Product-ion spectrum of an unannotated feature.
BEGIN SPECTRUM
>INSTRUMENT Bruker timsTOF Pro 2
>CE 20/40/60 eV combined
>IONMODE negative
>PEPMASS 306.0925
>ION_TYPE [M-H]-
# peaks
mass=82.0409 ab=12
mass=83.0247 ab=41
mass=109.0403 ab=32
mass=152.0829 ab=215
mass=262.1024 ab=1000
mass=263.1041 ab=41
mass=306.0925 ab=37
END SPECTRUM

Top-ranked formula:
C14H17N3O3S
Functional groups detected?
carboxylic acid, tertiary amine, pyrrolidine, thiophene
Chemical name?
5-methyl-4-{[3-(5-methyl-1,2,4-oxadiazol-3-yl)pyrrolidin-1-yl]methyl}thiophene-2-carboxylic acid
What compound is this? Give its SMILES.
Cc1nc(C2CCN(Cc3cc(C(=O)O)sc3C)C2)no1
